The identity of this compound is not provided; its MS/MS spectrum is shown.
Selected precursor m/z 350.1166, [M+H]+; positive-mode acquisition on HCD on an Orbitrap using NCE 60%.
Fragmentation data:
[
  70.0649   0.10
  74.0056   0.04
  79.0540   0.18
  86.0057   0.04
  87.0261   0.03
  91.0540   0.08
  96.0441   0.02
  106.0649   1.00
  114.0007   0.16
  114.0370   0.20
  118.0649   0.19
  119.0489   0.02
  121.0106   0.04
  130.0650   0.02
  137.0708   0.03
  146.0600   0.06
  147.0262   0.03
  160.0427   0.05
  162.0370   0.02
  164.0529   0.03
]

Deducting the [M+H]+ adduct from the precursor gives 350.1166 - 1.0073 = 349.1093 Da.
Searched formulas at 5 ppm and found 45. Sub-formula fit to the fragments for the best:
C16H19N3O4S -0.9 ppm, 100%
C11H20ClN7O2S +1.6 ppm, 100%
C10H20N7O3PS +2.1 ppm, 100%
Candidate C16H19N3O4S preferred (-0.9 ppm, RDBE 9); candidates such as C11H20ClN7O2S achieve the same coverage only with more heteroatom kinds.
Diagnostic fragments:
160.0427 C6H10NO2S+, loss of C10H10N2O2
146.0600 C9H8NO+, loss of C7H12N2O3S
118.0649 C8H8N+, loss of C8H12N2O4S
114.0370 C5H8NS+, loss of C11H12N2O4
114.0007 C4H4NOS+, loss of C12H16N2O3
106.0649 C7H8N+, loss of C9H12N2O4S
91.0540 C7H7+, loss of C9H13N3O4S; benzyl/tropylium
79.0540 C6H7+, loss of C10H13N3O4S
70.0649 C4H8N+, loss of C12H12N2O4S
Annotated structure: Ampicillin (C16H19N3O4S), CC1(C)SC2C(NC(=O)C(N)c3ccccc3)C(=O)N2C1C(=O)O
